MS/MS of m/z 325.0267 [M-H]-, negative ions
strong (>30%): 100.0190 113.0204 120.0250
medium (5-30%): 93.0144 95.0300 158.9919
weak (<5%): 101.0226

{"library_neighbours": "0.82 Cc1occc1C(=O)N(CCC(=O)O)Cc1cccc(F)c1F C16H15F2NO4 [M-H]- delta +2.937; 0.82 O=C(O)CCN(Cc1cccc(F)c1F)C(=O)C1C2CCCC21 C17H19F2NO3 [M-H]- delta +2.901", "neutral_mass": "326.0337", "formula": "C14H9F3N2O2S", "fragments": "120.0250 C7H3FN-; 113.0204 C6H3F2-; 100.0190 C7H2N-", "smiles": "N#Cc1ccc(F)c(CNS(=O)(=O)c2cc(F)ccc2F)c1", "instrument": "Bruker timsTOF Pro 2", "collision_energy": "40 eV", "ccs": "165.5"}
